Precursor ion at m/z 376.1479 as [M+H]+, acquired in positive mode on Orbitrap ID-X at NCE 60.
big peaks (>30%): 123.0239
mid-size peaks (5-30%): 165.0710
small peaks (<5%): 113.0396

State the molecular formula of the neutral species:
C21H23ClFNO2
Write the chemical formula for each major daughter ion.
165.0710 C10H10FO+; 123.0239 C7H4FO+
How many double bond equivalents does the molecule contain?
10
What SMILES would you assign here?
O=C(CCCN1CCC(O)(c2ccc(Cl)cc2)CC1)c1ccc(F)cc1
What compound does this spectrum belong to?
haloperidol
